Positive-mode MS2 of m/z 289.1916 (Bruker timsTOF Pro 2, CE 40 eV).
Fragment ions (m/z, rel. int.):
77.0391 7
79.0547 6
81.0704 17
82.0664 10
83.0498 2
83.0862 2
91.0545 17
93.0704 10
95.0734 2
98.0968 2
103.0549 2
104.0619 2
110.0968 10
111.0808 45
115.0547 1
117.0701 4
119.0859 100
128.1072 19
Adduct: [M+H]+
Fragments: 128.1072 C7H14NO+; 119.0859 C9H11+; 111.0808 C7H11O+
Formula: C17H24N2O2
Rdbe: 7
Groups: urea; benzene ring
Name: 1-[(2,4-dimethylphenyl)methyl]-3-{6-oxaspiro[2.5]octan-1-yl}urea
Smiles: Cc1ccc(CNC(=O)NC2CC23CCOCC3)c(C)c1
